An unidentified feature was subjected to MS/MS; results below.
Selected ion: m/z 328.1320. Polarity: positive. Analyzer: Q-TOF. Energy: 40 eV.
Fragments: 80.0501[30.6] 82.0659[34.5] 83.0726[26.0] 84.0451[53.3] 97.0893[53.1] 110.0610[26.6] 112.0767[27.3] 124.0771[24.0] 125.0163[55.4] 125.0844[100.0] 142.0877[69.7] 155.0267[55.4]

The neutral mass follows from [M+H]+ as 328.1320 - 1.0073 = 327.1247 Da.
Taking C16H22ClNO4 from the 49 candidates at 10 ppm (+3.0 ppm error, RDBE 6).
Formulas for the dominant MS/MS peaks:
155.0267 C8H8ClO+, loss of C8H15NO3
142.0877 C7H12NO2+, loss of C9H11ClO2
125.0844 C7H11NO+, loss of C9H12ClO3
125.0163 C7H6Cl+, loss of C9H17NO4; chlorobenzyl
84.0451 C4H6NO+, loss of C12H17ClO3
Annotation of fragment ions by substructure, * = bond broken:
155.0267 *COc1ccc(Cl)cc1C
142.0877 *N1CC(OC)CC1COC
125.0163 *c1ccc(Cl)cc1C
Assigned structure N1(C(=O)COc2ccc(Cl)cc2C)CC(OC)CC1COC; molecular formula C16H22ClNO4.
